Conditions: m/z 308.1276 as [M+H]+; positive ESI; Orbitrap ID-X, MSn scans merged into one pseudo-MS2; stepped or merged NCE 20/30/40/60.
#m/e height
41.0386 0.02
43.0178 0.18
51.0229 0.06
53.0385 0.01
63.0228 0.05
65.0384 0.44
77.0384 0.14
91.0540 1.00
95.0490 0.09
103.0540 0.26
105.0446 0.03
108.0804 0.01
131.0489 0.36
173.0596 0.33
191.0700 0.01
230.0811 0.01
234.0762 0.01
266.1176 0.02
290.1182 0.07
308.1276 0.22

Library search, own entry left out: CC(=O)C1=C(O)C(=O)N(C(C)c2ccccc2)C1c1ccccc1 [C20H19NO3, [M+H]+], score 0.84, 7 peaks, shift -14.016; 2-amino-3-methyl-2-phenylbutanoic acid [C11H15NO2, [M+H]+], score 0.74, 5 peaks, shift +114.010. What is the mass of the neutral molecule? 307.1208. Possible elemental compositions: C14H18ClN5O (+1.1 ppm), C19H17NO3 (-1.7 ppm), C12H14FN7O2 (+3.3 ppm), C12H22FN3OS2 (+4.9 ppm); 20 CHNOPSFCl formulas within 5 ppm. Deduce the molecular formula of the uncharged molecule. C19H17NO3. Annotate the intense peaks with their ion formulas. 173.0596 C11H9O2+; 131.0489 C9H7O+; 91.0540 C7H7+. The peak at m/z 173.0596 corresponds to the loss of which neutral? C8H9NO. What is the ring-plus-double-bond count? 12. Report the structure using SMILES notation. CC(=O)C1=C(O)C(=O)N(Cc2ccccc2)C1c1ccccc1. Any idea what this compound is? 4-acetyl-1-benzyl-3-hydroxy-5-phenyl-1,5-dihydro-2H-pyrrol-2-one.
